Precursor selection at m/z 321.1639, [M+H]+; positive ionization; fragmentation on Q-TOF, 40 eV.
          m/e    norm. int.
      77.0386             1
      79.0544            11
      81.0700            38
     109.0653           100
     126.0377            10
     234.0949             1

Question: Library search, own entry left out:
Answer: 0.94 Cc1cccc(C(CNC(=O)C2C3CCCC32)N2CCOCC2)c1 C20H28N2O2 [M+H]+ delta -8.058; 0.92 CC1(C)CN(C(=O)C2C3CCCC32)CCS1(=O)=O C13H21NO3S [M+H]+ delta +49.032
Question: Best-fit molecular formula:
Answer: C17H24N2O2S
Question: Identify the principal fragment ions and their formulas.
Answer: 126.0377 C6H8NS+, 109.0653 C7H9O+, 81.0700 C6H9+, 79.0544 C6H7+
Question: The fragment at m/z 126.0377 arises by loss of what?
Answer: C11H17NO2
Question: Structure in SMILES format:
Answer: O=C(NCC(c1cccs1)N1CCOCC1)C1C2CCCC21
